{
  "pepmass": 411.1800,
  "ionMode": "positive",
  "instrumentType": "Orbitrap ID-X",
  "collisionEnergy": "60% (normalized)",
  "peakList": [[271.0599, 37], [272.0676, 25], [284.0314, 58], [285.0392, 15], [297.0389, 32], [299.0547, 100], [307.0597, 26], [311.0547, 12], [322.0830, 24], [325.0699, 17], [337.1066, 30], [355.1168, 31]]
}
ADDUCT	[M+H]+
NEUTRAL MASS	410.1729
PRECURSOR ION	C24H27O6+
FRAGMENTS	355.1168 C20H19O6+, 299.0547 C16H11O6+, 297.0389 C16H9O6+, 284.0314 C15H8O6+, 271.0599 C15H11O5+
NEUTRAL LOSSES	C4H8 (butene) to 355.1168
FORMULA	C24H26O6
RDBE	12
CLASS	Organoheterocyclic compounds > Benzopyrans
NP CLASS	Shikimates and Phenylpropanoids; Xanthones
GROUPS	phenol; methoxy; benzene ring; prenyl
SMILES	c1(O)cc2oc3cc(O)c4c(c3c(=O)c2c(CC=C(C)C)c1OC)OC(C)(C)CC4
NAME	1-Isomangostin
